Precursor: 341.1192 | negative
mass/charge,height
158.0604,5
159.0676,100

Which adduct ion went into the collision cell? [M-H]-. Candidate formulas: C16H18N6OS (+0.6 ppm), C9H20F5N4O2P (+6.1 ppm), C12H21ClF6N2 (-9.6 ppm); 73 CHNOPSFCl formulas within 10 ppm. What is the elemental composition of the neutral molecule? C16H18N6OS. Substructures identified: urea, pyridine, pyrazole, thiazole. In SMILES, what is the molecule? Cc1cnc(C(C)CNC(=O)Nc2ccc(-n3cccn3)nc2)s1. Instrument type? Bruker timsTOF Pro 2. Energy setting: 40 eV. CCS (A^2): 190.1.
